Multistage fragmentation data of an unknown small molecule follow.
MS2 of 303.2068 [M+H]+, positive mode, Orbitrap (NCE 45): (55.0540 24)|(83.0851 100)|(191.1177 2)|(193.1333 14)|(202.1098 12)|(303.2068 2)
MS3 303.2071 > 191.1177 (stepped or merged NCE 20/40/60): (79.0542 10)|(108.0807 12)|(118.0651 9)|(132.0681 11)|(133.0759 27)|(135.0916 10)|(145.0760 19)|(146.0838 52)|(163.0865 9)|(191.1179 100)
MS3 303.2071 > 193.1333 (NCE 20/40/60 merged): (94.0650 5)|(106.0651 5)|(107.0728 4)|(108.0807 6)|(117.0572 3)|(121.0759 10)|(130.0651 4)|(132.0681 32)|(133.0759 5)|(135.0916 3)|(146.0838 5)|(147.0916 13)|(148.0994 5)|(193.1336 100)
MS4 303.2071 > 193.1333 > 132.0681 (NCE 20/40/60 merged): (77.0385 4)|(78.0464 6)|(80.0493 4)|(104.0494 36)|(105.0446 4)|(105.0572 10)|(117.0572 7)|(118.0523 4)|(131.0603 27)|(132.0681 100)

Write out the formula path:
C18H27N2O2+ -(C7H12O)-> C11H15N2O+
C18H27N2O2+ -(C7H10O)-> C11H17N2O+ -(C3H9O)-> C8H8N2+
formula	C18H26N2O2
smiles	Cc1ccc(N2CCOCC2)c(NC(=O)C2CCCCC2)c1
